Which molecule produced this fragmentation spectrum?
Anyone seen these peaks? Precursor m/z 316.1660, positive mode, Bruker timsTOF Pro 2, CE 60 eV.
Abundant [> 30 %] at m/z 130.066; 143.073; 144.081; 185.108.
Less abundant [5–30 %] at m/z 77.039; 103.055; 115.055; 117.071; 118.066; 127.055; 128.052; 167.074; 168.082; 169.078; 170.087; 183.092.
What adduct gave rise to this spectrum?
[M+H]+
Top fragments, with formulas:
185.108 C12H13N2+, 169.078 C11H9N2+, 77.039 C6H5+
List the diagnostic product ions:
77.039 = phenyl
Which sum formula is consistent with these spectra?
C17H21N3O3
Unsaturation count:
9
Library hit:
3-[2-(3,5-dimethyl-1-phenyl-1H-pyrazol-4-yl)acetamido]-2-methylpropanoic acid
Structure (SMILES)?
Cc1nn(-c2ccccc2)c(C)c1CC(=O)NCC(C)C(=O)O
